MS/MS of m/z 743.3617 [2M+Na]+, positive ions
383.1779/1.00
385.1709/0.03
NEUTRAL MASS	360.1871
FORMULA	C20H28N2O2S
PRECURSOR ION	C40H56N4NaO4S2+
INSTRUMENT	Bruker timsTOF Pro 2
COLLISION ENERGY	60 eV
CCS	266.6
